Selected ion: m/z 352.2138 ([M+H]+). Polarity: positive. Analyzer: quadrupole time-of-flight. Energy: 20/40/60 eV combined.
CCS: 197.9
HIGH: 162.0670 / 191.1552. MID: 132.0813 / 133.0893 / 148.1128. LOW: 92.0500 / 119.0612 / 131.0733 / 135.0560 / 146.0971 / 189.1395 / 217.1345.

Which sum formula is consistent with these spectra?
C20H25N5O
Annotation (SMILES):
Cc1cccc(N2CCN(C(=O)Nc3ccc(C4CC4)nn3)CC2)c1C
